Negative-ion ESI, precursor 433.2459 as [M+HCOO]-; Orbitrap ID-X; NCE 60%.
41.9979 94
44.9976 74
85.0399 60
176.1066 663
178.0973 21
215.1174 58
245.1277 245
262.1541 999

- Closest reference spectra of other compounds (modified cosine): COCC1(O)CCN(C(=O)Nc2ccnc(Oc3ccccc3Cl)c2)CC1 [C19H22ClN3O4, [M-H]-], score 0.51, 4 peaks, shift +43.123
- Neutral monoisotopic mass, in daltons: 388.2474
- Candidate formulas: C13H34ClFN8O2 (-0.1 ppm), C21H32N4O3 (+0.7 ppm), C20H36O7 (+4.1 ppm); 19 CHNOPSFCl formulas within 5 ppm
- Based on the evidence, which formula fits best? C21H32N4O3
- Key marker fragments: 41.9979 = cyanate
- Structure, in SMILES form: CC(C)(C)C(=O)Nc1ccc(C(=O)NCCNC(=O)NC2CCCCC2)cc1
